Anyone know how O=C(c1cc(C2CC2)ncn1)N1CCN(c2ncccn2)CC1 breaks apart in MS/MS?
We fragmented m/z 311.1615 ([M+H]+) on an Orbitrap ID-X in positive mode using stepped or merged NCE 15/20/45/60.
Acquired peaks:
65.038=87, 80.049=21 = C5H6N+, 92.049=193, 95.060=29 = C5H7N2+, 110.060=52, 119.060=134 = C7H7N2+, 122.071=206 = C6H8N3+, 137.071=73, 146.071=136 = C8H8N3+, 190.097=262 = C10H12N3O+,
293.151=42 = C16H17N6+, 311.162=999 = C16H19N6O+
